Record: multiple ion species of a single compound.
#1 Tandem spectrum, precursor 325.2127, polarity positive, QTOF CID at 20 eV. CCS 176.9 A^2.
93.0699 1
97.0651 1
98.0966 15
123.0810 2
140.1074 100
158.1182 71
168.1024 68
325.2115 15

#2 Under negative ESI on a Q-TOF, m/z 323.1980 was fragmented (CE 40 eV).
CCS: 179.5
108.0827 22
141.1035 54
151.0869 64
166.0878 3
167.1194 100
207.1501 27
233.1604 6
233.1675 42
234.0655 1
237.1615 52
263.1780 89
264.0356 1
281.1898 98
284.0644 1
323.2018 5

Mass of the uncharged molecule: 324.2054 from 325.2127 as [M+H]+; 324.2053 from 323.1980 as [M-H]-.
1. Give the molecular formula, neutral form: C17H28N2O4
2. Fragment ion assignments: from the [M-H]- precursor, 281.1898 C15H25N2O3-, 263.1780 C15H23N2O2-, 167.1194 C9H15N2O-, 151.0869 C8H11N2O-, 141.1035 C7H13N2O-
3. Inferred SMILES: CC(=O)NC1(C(=O)NC2CC(O)C23CCOCC3)CCCCC1
